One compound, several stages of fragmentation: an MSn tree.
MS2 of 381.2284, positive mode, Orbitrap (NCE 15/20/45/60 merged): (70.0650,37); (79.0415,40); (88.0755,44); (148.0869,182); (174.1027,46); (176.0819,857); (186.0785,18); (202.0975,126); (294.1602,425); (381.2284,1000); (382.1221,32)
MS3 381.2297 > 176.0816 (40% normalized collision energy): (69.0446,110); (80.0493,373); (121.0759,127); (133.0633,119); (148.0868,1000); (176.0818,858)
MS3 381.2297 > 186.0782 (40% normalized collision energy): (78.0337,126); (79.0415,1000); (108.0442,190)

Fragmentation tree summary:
C22H29N4O2+ -(C13H19NO)-> C9H10N3O+
C22H29N4O2+ -(C11H19N2O)-> C11H10N2O+
Q: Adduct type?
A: [M+H]+
Q: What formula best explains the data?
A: C22H28N4O2
Q: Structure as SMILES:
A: Cc1cccc(C2CC(=O)c3c(C)nc(N4CCN(CCO)CC4)nc3C2)c1
Q: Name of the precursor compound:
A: 2-[4-(2-hydroxyethyl)piperazin-1-yl]-4-methyl-7-(3-methylphenyl)-7,8-dihydroquinazolin-5(6H)-one
